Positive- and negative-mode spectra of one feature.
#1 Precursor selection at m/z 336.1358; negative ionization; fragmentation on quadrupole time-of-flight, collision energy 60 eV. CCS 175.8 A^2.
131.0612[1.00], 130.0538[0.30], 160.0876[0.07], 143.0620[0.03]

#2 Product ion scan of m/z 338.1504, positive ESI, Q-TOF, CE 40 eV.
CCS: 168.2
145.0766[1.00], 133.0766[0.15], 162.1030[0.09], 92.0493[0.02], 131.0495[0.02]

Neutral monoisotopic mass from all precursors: 337.1431 from 336.1358 as [M-H]-, 337.1431 from 338.1504 as [M+H]+.
formula: C19H19N3O3
fragments: from the [M-H]- precursor, 160.0876 C9H10N3-, 143.0620 C9H7N2-, 131.0612 C8H7N2-, 130.0538 C8H6N2-
smiles: c1cccc2nc(CCNC(=O)CCc3ccc(C(=O)O)cc3)[nH]c12
